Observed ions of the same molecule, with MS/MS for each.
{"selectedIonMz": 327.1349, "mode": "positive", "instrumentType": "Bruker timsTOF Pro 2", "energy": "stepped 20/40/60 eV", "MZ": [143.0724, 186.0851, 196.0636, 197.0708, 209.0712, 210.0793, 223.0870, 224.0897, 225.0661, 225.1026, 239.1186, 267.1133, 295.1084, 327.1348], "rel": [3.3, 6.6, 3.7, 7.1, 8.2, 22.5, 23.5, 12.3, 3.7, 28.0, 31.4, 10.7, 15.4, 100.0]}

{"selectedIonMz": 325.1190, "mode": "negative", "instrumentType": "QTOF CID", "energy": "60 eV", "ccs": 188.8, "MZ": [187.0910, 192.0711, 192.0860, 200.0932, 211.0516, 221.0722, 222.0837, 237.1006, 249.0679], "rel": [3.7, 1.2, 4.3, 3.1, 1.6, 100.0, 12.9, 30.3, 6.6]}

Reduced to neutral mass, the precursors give 326.1276 from 327.1349 as [M+H]+, 326.1263 from 325.1190 as [M-H]-.
Elemental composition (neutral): C18H18N2O4. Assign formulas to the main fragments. from the [M-H]- precursor, 222.0837 C14H10N2O-, 187.0910 C11H11N2O-. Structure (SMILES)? COC(=O)c1ccc(Cc2nc3ccc(C(C)C)cc3c(=O)[nH]2)o1.
